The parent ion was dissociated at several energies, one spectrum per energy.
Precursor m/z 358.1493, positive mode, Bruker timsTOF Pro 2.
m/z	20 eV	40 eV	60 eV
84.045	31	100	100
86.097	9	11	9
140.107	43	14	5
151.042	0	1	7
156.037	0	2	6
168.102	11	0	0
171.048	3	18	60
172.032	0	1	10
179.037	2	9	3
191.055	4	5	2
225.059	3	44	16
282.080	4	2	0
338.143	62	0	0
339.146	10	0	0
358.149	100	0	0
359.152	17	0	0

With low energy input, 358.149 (C15H19F3N5O2+) is the prominent product ion; with high energy input, 84.045 (C4H6NO+) is.
1. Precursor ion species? [M+H]+
2. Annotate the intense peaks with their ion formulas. 338.143 C15H18F2N5O2+; 225.059 C9H7F2N4O+; 140.107 C8H14NO+; 86.097 C5H12N+; 84.045 C4H6NO+
3. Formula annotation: C15H18F3N5O2
4. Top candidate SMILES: CC(C)CN1CC(c2nc(-c3cn(C)nc3C(F)(F)F)no2)CC1=O
